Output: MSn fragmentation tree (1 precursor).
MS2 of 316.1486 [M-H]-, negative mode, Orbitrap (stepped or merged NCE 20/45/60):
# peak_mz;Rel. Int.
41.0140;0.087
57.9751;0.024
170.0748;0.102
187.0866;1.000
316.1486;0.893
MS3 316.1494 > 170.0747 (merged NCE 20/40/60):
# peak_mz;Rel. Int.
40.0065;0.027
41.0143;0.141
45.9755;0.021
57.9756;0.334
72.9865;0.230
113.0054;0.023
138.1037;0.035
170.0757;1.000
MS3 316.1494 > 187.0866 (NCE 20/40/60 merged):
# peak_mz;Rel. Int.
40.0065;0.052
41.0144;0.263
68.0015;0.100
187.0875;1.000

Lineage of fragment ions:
C17H22N3OS- -(C10H10O)-> C7H12N3S-
Formula	C17H23N3OS
Smiles	CC(C)(C)Cc1nnc(NC(=O)CCCc2ccccc2)s1
